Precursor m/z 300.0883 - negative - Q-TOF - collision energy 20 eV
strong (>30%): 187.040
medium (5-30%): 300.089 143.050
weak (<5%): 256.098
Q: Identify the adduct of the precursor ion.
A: [M-H]-
Q: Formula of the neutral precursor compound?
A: C16H15NO5
Q: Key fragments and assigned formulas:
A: 187.040 C11H7O3-, 143.050 C10H7O-
Q: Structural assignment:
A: O=C(O)C1COCCN1C(=O)c1cccc(-c2ccoc2)c1
